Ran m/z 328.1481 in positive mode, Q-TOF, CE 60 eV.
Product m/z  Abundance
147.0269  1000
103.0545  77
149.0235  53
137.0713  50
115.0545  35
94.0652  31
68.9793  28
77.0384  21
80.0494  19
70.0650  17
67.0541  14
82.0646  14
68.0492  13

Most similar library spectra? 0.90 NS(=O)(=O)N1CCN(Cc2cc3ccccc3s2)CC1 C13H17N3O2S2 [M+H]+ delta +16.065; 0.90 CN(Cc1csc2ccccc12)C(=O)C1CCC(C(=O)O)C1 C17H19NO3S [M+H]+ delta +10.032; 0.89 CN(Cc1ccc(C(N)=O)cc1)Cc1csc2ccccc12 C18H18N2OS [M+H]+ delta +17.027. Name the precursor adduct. [M+H]+. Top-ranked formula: C18H21N3OS. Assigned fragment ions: 147.0269 C9H7S+, 137.0713 C7H9N2O+, 103.0545 C8H7+, 94.0652 C6H8N+. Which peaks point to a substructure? 77.0384 = phenyl. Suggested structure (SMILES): O=C(NCc1csc2ccccc12)N1CCC(N2CC=CC2)C1.
